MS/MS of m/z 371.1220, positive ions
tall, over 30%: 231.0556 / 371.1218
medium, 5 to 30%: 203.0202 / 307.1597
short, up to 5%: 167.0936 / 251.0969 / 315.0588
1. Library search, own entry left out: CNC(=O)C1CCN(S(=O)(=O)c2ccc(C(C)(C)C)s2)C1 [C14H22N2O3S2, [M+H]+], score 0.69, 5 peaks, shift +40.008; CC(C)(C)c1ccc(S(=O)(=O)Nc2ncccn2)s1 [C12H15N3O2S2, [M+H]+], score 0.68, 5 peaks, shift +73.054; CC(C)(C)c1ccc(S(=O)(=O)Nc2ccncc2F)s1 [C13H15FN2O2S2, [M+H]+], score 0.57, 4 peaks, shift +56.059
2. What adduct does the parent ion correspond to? [M+H]+
3. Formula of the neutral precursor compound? C15H22N4O3S2
4. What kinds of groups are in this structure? sulfonamide; piperidine; thiophene
5. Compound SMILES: CC(C)(C)c1ccc(S(=O)(=O)N2CCC(c3nc(=O)[nH][nH]3)CC2)s1
6. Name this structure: 5-{1-[(5-tert-butylthiophen-2-yl)sulfonyl]piperidin-4-yl}-2,3-dihydro-1H-1,2,4-triazol-3-one
7. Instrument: Bruker timsTOF Pro 2
8. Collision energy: 20 eV
9. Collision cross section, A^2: 190.9
